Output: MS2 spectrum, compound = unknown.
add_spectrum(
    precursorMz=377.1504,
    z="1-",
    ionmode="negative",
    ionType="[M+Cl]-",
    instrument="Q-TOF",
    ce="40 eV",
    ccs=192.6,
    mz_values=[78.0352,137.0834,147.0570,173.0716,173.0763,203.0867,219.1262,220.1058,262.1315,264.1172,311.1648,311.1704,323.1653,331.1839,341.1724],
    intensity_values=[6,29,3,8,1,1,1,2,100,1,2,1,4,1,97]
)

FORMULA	C17H22N6O2
RDBE	10
SMILES	C1COCC(Nc2cc(N(C)C)ncn2)C1NC(=O)c1ccncc1
NAME	N-[(3S,4S)-3-{[6-(dimethylamino)pyrimidin-4-yl]amino}oxan-4-yl]pyridine-4-carboxamide
